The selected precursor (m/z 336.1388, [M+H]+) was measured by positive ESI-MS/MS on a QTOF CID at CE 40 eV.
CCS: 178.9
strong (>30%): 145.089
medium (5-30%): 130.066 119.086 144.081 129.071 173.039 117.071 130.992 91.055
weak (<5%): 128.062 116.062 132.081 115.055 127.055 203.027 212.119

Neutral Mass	335.1304
Precursor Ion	C16H22N3O3S+
Fragments	145.089 C10H11N+, 130.066 C9H8N+, 119.086 C9H11+
Diagnostic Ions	91.055 = benzyl/tropylium
Formula	C16H21N3O3S
Rdbe	8
Groups	alcohol, sulfonamide, benzene ring, imidazole
Smiles	CC(C)n1cnc(S(=O)(=O)N2CCc3ccccc3C2CO)c1
